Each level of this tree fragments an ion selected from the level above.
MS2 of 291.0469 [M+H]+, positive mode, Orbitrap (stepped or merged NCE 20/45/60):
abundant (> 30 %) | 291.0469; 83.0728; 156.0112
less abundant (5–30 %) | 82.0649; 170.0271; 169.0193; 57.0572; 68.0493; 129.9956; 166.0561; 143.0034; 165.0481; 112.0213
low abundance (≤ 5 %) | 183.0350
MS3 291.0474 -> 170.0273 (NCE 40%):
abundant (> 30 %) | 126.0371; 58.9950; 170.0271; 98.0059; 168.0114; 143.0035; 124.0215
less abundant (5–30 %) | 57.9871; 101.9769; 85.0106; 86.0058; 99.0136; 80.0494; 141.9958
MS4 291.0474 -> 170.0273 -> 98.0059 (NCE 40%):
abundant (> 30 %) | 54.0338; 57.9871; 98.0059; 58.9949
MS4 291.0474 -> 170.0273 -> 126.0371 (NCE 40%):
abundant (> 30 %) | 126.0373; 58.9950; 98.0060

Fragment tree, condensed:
C10H15N2O4S2+ -(C3H7NO2S)-> C7H8NO2S+ -(C3H4O2)-> C4H4NS+
C10H15N2O4S2+ -(C3H7NO2S)-> C7H8NO2S+ -(CO2)-> C6H8NS+
FORMULA	C10H14N2O4S2
SMILES	CS(=O)(=O)N1CCC(c2ncc(C(=O)O)s2)CC1
NAME	2-(1-methanesulfonylpiperidin-4-yl)-1,3-thiazole-5-carboxylic acid
